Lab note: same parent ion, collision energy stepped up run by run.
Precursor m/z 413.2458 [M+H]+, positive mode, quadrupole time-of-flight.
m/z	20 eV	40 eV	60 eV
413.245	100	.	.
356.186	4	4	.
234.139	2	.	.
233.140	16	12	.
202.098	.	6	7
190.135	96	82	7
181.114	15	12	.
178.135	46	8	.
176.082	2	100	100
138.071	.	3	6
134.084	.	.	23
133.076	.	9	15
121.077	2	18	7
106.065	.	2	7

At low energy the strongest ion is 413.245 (C22H30FN6O+), but at high energy 176.082 (C9H10N3O+) outgrows it.
Q: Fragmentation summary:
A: 233.140 C12H17N4O+, 181.114 C10H14FN2+, 176.082 C9H10N3O+, 133.076 C8H9N2+
Q: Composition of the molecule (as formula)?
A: C22H29FN6O
Q: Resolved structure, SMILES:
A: CN1CCN(c2ccc(CNC(=O)N3CCN(c4ccccc4F)CC3)cn2)CC1
